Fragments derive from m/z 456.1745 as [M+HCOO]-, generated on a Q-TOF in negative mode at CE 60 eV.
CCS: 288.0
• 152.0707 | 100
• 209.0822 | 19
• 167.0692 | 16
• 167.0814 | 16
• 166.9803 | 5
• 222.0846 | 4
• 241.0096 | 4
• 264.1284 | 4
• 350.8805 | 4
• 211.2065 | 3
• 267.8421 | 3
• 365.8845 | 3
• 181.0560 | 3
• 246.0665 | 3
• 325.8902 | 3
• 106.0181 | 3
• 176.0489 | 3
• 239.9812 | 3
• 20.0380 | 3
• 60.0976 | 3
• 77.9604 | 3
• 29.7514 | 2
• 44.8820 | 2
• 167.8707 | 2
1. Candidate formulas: C17H28ClF6NO (-0.2 ppm), C20H24F3N3O3 (-1.7 ppm), C11H27F2N5O9 (-3.4 ppm), C18H29ClF3N3S (+9.8 ppm); 114 CHNOPSFCl formulas within 10 ppm
2. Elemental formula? C20H24F3N3O3
3. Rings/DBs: 9
4. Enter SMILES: CC(C)(CNC(=O)Nc1cc(C2CCOCC2)on1)c1ccc(C(F)(F)F)cc1
